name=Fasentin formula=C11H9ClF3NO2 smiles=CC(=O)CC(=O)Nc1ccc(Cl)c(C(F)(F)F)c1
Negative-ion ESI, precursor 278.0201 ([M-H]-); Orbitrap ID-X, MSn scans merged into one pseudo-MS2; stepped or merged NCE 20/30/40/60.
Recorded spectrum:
<peaks>
{41.0029, 25} <C2HO->
{57.0341, 69} <C3H5O->
{83.0134, 554} <C4H3O2->
{193.9985, 999} <C7H4ClF3N->
{278.0195, 79} <C11H8ClF3NO2->
</peaks>
